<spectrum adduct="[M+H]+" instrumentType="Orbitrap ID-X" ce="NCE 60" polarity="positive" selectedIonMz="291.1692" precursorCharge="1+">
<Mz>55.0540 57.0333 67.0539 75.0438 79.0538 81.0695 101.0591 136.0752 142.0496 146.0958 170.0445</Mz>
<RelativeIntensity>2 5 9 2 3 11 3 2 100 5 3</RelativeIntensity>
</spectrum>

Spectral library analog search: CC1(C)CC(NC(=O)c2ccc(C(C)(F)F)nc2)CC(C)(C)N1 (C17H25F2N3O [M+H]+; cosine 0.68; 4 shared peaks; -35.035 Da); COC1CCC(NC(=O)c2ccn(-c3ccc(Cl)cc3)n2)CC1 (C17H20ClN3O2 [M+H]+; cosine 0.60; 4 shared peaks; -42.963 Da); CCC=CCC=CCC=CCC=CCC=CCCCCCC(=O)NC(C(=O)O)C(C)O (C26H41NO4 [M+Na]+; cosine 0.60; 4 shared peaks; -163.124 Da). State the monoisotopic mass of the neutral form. 290.1630. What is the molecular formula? C16H22N2O3. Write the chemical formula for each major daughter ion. 146.0958 C10H12N+, 81.0695 C6H9+, 67.0539 C5H7+. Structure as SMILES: COc1c[nH]c(C(=O)NC2CC2C2CCCCC2)cc1=O.
